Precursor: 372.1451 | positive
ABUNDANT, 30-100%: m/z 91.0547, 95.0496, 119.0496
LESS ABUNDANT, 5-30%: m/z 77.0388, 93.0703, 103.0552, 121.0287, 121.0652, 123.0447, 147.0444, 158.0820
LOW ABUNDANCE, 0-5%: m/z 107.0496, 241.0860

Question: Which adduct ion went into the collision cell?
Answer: [M+H]+
Question: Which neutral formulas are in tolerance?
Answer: C13H27ClFN5S2 (-0.6 ppm), C20H21NO6 (+2.5 ppm), C14H30NO4PS2 (+6.6 ppm); 80 CHNOPSFCl formulas within 10 ppm
Question: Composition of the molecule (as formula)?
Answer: C20H21NO6
Question: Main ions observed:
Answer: 119.0496 C8H7O+; 95.0496 C6H7O+; 91.0547 C7H7+
Question: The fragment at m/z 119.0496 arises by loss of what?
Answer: C12H15NO5
Question: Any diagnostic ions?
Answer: 77.0388 = phenyl
Question: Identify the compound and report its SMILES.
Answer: O=C(O)C1CN(C(=O)c2ccccc2OCCOc2ccccc2)CCO1
Question: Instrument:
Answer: Bruker timsTOF Pro 2
Question: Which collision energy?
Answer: 40 eV
Question: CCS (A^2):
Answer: 184.5
